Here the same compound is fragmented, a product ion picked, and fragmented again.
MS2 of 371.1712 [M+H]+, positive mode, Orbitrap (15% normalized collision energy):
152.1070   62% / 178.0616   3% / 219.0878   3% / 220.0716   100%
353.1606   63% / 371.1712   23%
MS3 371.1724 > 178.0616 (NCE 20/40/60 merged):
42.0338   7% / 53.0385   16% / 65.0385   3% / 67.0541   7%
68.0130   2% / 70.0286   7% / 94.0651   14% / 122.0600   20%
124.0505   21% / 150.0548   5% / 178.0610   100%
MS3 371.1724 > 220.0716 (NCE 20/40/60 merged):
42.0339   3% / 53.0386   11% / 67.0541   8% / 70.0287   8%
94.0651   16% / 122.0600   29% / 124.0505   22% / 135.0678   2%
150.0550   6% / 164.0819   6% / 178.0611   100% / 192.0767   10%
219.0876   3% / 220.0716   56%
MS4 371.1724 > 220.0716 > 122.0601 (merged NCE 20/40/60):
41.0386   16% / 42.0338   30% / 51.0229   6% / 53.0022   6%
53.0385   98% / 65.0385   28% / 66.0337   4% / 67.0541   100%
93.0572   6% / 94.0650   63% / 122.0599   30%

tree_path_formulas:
C19H23N4O4+ -(C11H15NO2)-> C8H8N3O2+
C19H23N4O4+ -(C9H13NO)-> C10H10N3O3+
Q: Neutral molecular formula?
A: C19H22N4O4
Q: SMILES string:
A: Cc1[nH]c2cc(=O)[nH]n2c(=O)c1CCC(=O)NC(CO)Cc1ccccc1
Q: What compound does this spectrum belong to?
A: N-(1-benzyl-2-hydroxy-ethyl)-3-(5-methyl-2,7-dioxo-1,4-dihydropyrazolo[1,5-a]pyrimidin-6-yl)propanamide
